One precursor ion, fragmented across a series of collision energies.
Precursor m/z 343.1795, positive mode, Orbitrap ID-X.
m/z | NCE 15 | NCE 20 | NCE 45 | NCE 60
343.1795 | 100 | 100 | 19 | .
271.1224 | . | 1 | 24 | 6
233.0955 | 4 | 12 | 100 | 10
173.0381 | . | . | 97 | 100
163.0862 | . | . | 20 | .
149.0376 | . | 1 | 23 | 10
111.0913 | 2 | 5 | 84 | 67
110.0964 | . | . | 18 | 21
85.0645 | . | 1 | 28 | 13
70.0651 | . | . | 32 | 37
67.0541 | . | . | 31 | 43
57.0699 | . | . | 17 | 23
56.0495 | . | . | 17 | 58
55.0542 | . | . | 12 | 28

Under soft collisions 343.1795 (C15H27N4O3S+) leads; under hard collisions 173.0381 (C6H9N2O2S+) leads.
- Ionized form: [M+H]+
- Anyone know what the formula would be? C15H26N4O3S
- SMILES: Cc1nn(C)c(C)c1S(=O)(=O)NC1CCN(C2CCOCC2)C1
